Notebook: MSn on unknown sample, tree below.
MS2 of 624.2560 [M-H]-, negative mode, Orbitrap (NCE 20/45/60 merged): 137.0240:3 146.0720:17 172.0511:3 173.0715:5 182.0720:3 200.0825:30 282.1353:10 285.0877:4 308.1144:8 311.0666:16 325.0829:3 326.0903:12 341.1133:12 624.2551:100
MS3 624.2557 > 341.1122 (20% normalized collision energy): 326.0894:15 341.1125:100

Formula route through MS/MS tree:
C33H34N7O6- -(C15H17N5O)-> C18H17N2O5-
Neutral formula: C33H35N7O6. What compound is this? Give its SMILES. C=CC(=O)Nc1cc(Nc2ncc(C(=O)Nc3cc(NC(=O)c4cc(OC)c(OC)c(OC)c4)ccc3C)c(NC)n2)ccc1C. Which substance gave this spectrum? CHMFL-BMX-078.
